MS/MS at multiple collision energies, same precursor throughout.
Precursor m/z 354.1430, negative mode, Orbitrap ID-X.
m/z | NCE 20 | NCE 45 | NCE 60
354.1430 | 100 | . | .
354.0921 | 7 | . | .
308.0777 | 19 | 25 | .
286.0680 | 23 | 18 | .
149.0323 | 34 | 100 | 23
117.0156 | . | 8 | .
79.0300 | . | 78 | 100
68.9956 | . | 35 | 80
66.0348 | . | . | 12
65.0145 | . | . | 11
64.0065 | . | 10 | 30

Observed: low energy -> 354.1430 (C17H19F3N3O2-) base peak; high energy -> 79.0300 (C4H3N2-) base peak.
Question: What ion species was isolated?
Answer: [M-H]-
Question: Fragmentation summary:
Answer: 149.0323 C5H4F3N2-; 79.0300 C4H3N2-; 68.9956 CF3-; 66.0348 C4H4N-
Question: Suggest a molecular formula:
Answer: C17H20F3N3O2
Question: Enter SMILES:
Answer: COc1ccc(C(C)(C)C)cc1NC(=O)c1cc(C(F)(F)F)nn1C
